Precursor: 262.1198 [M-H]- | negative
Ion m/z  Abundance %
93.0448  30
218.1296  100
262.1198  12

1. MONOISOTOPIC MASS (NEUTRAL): 263.1270
2. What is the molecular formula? C13H17N3O3
3. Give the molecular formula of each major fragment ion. 218.1296 C12H16N3O-; 93.0448 C5H5N2-
4. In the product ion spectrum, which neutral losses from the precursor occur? CO2 (carbon dioxide) to 218.1296
5. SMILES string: Cc1cc(C(=O)N2CCCCC2CC(=O)O)cnn1
6. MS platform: Bruker timsTOF Pro 2
7. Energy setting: 20 eV
8. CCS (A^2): 182.9
